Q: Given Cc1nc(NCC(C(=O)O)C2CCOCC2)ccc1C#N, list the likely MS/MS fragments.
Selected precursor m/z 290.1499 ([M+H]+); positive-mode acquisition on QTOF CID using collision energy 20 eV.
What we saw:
95.0497 73
139.0763 77
146.0718 999
272.1395 210
290.1494 583
Collision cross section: 170.9
